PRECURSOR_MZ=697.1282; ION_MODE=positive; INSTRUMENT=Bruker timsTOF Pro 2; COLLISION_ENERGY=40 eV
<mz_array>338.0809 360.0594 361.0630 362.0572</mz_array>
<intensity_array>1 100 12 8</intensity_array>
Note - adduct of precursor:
[2M+Na]+
Composition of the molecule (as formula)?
C14H15ClF3NO3
